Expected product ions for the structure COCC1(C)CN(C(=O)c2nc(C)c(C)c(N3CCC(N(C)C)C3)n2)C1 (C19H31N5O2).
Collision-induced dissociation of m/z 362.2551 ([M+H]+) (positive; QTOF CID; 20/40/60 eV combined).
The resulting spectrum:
peak_mz: 134.073 146.073 157.077 174.067 174.104 189.114 203.094 203.130 204.138 277.167 289.167 291.182 317.198 334.225 362.257
INTENSITY: 4 4 2 3 7 3 5 3 4 6 7 6 18 4 100
label: [C7H8N3+] [C8H8N3+] [C10H9N2+] [C9H8N3O+] [C10H12N3+] [C10H13N4+] [C10H11N4O+] [C11H15N4+] - [C14H21N4O2+] [C15H21N4O2+] [C15H23N4O2+] [C17H25N4O2+] [C17H28N5O2+] [C19H32N5O2+]
CCS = 192.3
